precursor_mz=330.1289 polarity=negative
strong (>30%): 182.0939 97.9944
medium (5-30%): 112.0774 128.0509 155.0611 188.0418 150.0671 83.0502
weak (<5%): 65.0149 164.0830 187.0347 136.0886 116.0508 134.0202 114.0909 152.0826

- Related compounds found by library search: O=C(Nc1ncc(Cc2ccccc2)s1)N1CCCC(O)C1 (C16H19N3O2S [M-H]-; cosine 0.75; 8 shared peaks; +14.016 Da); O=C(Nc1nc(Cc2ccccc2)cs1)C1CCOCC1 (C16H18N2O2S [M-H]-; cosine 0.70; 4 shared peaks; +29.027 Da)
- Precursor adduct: [M-H]-
- Possible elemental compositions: C17H21N3O2S (+2.2 ppm), C19H19F2NO2 (-6.7 ppm), C15H20F3N3S (+9.6 ppm); 54 CHNOPSFCl formulas within 10 ppm
- Neutral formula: C17H21N3O2S
- Which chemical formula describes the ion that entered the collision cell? C17H20N3O2S-
- Total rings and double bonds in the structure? 9
- Structural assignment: O=C(Nc1ncc(Cc2ccccc2)s1)N1CCCC(CO)C1
- Instrument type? Bruker timsTOF Pro 2
- CE: 60 eV
- Collision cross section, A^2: 186.1
